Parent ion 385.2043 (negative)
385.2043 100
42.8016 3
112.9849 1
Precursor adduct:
[M-H]-
Candidate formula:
C21H27FN4O2
Which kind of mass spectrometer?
Orbitrap ID-X
Which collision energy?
20% (normalized)
